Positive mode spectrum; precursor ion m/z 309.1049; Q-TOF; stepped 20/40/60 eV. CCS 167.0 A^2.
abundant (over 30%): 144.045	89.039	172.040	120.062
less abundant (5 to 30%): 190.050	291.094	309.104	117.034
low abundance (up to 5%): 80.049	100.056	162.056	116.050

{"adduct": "[M+H]+", "formula": "C15H14F2N2O3", "groups": "amide; alcohol; benzene ring; pyridine; pyrrolidine", "smiles": "O=C(c1cc2ccccc2c(=O)[nH]1)N1CC(F)(F)CC1CO"}
